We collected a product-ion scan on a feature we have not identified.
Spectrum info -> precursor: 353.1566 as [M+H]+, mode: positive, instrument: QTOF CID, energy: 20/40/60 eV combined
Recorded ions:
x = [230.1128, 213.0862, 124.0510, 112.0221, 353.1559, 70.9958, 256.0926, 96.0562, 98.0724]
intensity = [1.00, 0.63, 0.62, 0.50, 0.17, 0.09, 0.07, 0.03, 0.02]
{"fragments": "256.0926 C11H15FN3OS+; 230.1128 C10H17FN3S+; 213.0862 C10H14FN2S+; 124.0510 C5H6N3O+", "formula": "C15H21FN6OS", "smiles": "n1(C)nccc1NC(=O)NCC1CC(F)CN1Cc1csc(C)n1"}
